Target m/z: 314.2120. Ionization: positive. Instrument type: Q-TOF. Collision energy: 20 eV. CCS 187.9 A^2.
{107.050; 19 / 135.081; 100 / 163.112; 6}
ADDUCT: [M+H]+
FORMULA: C20H27NO2
PRECURSOR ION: C20H28NO2+
RDBE: 8
SMILES: CCOc1ccc(CNC(C)c2cccc(OC(C)C)c2)cc1
